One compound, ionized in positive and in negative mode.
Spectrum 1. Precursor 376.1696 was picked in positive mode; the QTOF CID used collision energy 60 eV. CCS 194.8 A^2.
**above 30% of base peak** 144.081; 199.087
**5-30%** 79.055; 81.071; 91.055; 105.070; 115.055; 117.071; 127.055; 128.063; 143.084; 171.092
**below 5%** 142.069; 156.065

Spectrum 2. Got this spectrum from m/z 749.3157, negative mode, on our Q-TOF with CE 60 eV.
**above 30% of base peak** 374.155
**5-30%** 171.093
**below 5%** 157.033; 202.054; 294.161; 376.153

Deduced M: 375.1623 from 376.1696 as [M+H]+, 375.1615 from 749.3157 as [2M-H]-.
Which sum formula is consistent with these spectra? C19H25N3O3S. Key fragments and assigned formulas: from the [M+H]+ precursor, 199.087 C12H11N2O+, 171.092 C11H11N2+, 105.070 C8H9+, 81.071 C6H9+, 79.055 C6H7+. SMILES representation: Cc1cc(-c2cc(C(=O)NC3CCC(S(C)(=O)=O)CC3)[nH]n2)ccc1C.
